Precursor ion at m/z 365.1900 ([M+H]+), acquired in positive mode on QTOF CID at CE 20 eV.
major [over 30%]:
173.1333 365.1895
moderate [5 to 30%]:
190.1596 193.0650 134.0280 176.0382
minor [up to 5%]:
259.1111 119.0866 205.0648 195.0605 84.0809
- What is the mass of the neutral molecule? 364.1821
- Formula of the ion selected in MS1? C19H29N2O3S+
- Annotate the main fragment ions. 190.1596 C13H20N+; 176.0382 C6H10NO3S+; 173.1333 C13H17+; 134.0280 C4H8NO2S+
- Anyone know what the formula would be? C19H28N2O3S
- How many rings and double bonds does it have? 7
- Translate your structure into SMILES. Cc1cccc(C2CCCCN2C(=O)CCN2CCCS2(=O)=O)c1C
